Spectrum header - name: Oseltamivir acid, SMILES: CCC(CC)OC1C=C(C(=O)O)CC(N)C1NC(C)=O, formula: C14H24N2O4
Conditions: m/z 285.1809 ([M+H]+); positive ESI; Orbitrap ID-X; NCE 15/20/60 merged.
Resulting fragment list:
65.038|9  67.054|15  92.049|9  93.033|16  94.065|72  95.049|15  109.076|5  110.060|12  120.044|46  137.071|9  138.055|100  162.055|6  180.066|50  197.092|65  198.076|27  215.103|20
